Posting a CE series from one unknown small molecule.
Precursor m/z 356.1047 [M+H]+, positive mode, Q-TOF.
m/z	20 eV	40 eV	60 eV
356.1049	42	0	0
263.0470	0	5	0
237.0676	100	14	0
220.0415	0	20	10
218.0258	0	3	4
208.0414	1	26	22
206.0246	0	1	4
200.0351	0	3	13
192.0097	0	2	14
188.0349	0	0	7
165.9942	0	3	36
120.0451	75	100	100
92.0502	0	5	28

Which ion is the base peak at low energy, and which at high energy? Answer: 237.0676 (C9H12F3N2S+) and 120.0451 (C7H6NO+), respectively.
Q: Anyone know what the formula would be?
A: C16H16F3N3OS
Q: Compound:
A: 2-(pyridin-4-yl)-1-{3-[4-(trifluoromethyl)-1,3-thiazol-2-yl]piperidin-1-yl}ethan-1-one
Q: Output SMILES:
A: O=C(Cc1ccncc1)N1CCCC(c2nc(C(F)(F)F)cs2)C1
